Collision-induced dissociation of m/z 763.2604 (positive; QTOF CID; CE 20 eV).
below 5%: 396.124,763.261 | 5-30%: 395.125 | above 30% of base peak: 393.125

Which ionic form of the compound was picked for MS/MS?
[2M+Na]+
Formula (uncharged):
C20H22N2O3S
